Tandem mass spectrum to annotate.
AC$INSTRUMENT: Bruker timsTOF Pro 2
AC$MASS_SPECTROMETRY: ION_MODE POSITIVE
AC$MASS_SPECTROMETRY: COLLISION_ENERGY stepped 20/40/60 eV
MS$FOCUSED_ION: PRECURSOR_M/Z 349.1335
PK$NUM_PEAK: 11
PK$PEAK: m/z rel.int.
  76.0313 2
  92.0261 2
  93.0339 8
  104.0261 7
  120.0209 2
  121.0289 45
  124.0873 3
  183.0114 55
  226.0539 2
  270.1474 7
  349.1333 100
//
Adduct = [M+H]+
Formula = C16H20N4O3S
Smiles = CC(C)c1nnc2n1CCN(C(=O)c1ccc(S(C)(=O)=O)cc1)C2
